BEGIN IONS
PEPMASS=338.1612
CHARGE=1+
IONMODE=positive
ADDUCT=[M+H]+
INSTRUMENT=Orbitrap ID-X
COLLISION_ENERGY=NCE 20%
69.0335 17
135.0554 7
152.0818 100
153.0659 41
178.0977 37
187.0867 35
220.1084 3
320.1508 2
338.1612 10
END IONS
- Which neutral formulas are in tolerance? C18H19N5O2 (+0.1 ppm), C14H24FNO7 (+0.7 ppm), C13H20ClN9 (+2.7 ppm), C17H23NO6 (+4.1 ppm), C15H25F2NO3S (+4.8 ppm); 19 CHNOPSFCl formulas within 5 ppm
- Elemental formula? C18H19N5O2
- What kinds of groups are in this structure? amide, benzene ring, pyrazole
- Best-matching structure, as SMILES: CC(Cc1nc(-c2ccccc2)no1)NC(=O)c1n[nH]c2c1CCC2
